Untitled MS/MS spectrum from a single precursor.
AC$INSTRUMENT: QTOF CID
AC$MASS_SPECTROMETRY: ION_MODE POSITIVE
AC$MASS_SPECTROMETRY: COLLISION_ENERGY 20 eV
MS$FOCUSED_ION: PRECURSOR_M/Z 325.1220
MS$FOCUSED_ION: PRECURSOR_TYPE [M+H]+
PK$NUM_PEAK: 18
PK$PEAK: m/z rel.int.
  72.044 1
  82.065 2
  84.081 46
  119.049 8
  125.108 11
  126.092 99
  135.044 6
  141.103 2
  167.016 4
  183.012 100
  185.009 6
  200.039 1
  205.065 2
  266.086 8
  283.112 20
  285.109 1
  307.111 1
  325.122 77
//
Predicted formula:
C15H20N2O4S
Which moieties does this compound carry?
amide; sulfonamide; benzene ring; piperidine
Give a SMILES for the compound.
N(C1CCN(C(C)=O)CC1)S(=O)(=O)c1ccc2c(c1)CCO2
